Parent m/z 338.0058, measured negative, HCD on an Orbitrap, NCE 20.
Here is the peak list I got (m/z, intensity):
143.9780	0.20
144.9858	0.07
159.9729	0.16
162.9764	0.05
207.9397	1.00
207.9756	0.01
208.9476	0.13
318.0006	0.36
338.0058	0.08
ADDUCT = [M-H]-
NEUTRAL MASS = 339.0144
FORMULA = C12H12ClF2NO4S
FRAGMENTS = 318.0006 C12H10ClFNO4S-
NEUTRAL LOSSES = FH (hydrogen fluoride) to 318.0006
SMILES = c1cc(F)c(F)c(S(=O)(=O)NC(=O)C2CCCCO2)c1Cl
